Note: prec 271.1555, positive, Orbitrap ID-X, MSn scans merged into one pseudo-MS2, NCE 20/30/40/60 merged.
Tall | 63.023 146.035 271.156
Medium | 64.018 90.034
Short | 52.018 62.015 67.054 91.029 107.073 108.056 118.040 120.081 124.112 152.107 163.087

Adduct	[M+H]+
Candidate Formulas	C15H18N4O (+0.6 ppm), C11H23FO6 (+1.3 ppm), C15H26S2 (+2.3 ppm), C7H22N6O3S (+3.0 ppm), C12H19FN4O2 (-3.6 ppm); 6 CHNOPSFCl formulas within 5 ppm
Formula	C15H18N4O
Smiles	O=C(c1cnn2ncccc12)N1CCC2(CCC2)CC1
